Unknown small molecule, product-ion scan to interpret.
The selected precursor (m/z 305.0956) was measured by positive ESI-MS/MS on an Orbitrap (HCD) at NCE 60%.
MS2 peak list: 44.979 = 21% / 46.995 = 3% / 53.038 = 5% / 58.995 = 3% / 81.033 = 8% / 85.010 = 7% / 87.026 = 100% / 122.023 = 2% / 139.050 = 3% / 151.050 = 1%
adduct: [M+H]+
formula: C15H16N2O3S
smiles: O=C(NCc1ccco1)c1ccnc(OC2CCSC2)c1
